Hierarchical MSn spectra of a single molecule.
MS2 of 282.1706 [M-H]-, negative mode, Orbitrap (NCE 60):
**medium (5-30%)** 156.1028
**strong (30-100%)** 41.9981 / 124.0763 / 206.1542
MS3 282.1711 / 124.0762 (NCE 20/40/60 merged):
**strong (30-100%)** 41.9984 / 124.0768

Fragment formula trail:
C15H24NO4-, minus C8H14O3 gives C7H10NO-
Question: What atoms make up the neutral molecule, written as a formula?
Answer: C15H25NO4
Question: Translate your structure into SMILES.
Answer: COC1(C(=O)NC2CCC(C(=O)O)CC2)CCCCC1
